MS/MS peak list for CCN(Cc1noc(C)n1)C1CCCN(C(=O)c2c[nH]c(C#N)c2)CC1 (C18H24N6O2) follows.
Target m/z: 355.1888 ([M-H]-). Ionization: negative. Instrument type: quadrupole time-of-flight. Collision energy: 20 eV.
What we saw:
355.1885: 42.7%; 338.1621: 3.3%; 313.1782: 16.1%; 296.1521: 8.6%; 271.1567: 49.0%; 243.1257: 24.3%; 214.0983: 4.2%; 201.0423: 4.7%; 83.0254: 100.0%
